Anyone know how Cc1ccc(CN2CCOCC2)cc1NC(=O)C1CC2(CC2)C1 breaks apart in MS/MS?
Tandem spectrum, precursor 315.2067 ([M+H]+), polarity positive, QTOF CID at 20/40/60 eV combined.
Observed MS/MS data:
315.2074 (100), 228.1385 (73), 160.0769 (22), 120.0817 (20), 81.0707 (17)
200.1444 (10), 79.0551 (9), 109.0656 (9), 172.0763 (8), 186.0912 (7)
144.0811 (7), 146.0617 (6), 148.0765 (6), 174.0921 (6), 186.1299 (5)
183.1175 (5), 130.0665 (5), 158.0971 (5), 185.1210 (5), 105.0720 (4)
